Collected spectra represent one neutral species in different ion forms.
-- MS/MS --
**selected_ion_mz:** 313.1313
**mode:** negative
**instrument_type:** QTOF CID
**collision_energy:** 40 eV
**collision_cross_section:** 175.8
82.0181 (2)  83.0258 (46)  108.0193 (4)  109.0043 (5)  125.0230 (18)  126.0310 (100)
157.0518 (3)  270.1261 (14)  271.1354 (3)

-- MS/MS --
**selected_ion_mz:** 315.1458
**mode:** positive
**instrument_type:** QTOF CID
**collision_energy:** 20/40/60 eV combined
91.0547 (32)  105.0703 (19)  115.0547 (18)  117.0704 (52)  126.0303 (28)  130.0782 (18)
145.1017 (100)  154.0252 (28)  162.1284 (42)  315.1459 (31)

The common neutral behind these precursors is 314.1386 from 313.1313 as [M-H]-, 314.1385 from 315.1458 as [M+H]+.
Candidate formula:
C16H18N4O3
Assign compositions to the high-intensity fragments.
from the [M+H]+ precursor, 162.1284 C11H16N+, 154.0252 C5H4N3O3+, 145.1017 C11H13+, 117.0704 C9H9+, 91.0547 C7H7+
Structural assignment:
[nH]1c(=O)[nH]c(C(=O)N2CCc3ccccc3C2CC)c(N)c1=O
